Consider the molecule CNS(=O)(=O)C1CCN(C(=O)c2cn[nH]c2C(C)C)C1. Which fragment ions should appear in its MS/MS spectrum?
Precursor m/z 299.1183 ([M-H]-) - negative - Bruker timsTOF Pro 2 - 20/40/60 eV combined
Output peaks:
strong (above 30% of base peak): m/z 93.9972 [CH4NO2S-], 163.0546 [C5H11N2O2S-], 299.1192 [C12H19N4O3S-]
medium (5-30%): m/z 64.9708 [HO2S-], 204.1140 [C11H14N3O-]
weak (below 5%): m/z 63.9634 [O2S-], 92.9893 [CH3NO2S-], 235.1563
CCS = 167.0
